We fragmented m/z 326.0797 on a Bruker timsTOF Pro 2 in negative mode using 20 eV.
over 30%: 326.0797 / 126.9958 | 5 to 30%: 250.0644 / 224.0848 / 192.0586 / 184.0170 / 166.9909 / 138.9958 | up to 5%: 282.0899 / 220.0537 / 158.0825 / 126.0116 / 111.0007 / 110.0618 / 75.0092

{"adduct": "[M-H]-", "formula": "C15H18ClNO5", "smiles": "C1(COC)(C(=O)O)CCN(C(=O)COc2ccc(Cl)cc2)C1"}
